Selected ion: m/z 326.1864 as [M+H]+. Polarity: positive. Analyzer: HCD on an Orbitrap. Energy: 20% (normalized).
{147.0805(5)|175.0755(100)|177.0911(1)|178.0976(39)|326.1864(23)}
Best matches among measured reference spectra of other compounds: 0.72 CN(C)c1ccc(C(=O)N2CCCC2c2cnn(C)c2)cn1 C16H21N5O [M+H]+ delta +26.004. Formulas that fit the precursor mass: C19H23N3O2 (+0.3 ppm), C13H29Cl2N5 (-2.7 ppm), C14H24ClN7 (+2.9 ppm), C16H24FN3O3 (-3.2 ppm); 13 CHNOPSFCl formulas within 5 ppm. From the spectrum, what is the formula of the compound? C19H23N3O2. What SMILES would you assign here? O=C(c1cc(C2CC2)oc1C1CC1)N1CCCC(c2ccn[nH]2)C1.
